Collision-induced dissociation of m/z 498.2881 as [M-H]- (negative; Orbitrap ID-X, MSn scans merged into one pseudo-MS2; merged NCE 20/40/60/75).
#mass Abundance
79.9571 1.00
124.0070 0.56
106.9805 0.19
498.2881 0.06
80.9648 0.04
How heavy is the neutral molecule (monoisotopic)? 499.2968. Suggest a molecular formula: C26H45NO6S. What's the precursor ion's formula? C26H44NO6S-. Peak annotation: 124.0070 C2H6NO3S-; 106.9805 C2H3O3S-; 79.9571 O3S-. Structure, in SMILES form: CC(CCC(=O)NCCS(=O)(=O)O)C1CCC2C3CCC4CC(O)CCC4(C)C3CC(O)C12C. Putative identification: Taurodeoxycholic acid.
